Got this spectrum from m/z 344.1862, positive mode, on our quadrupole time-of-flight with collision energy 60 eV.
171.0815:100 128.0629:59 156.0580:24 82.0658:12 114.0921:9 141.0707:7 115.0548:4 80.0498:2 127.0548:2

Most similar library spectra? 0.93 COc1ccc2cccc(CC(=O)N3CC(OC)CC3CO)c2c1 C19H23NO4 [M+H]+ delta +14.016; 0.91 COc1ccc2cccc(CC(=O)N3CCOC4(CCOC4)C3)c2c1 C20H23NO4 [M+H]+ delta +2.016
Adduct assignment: [M+H]+
What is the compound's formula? C20H25NO4
Tentative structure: COCC1CC(OC)CN1C(=O)Cc1cccc2ccc(OC)cc12
